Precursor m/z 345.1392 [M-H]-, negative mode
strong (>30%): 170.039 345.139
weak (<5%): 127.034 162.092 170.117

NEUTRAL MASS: 346.1463
FORMULA: C17H22N4O2S
PRECURSOR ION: C17H21N4O2S-
FRAGMENTS: 170.039 C6H8N3OS-
GROUPS: amide, benzene ring
SMILES: CCCC(=O)Nc1ccc(CNC(=O)c2c(C)nsc2NC)cc1
NAME: N-[(4-butanamidophenyl)methyl]-3-methyl-5-(methylamino)-1,2-thiazole-4-carboxamide
INSTRUMENT: Bruker timsTOF Pro 2
COLLISION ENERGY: 20 eV
CCS: 194.1
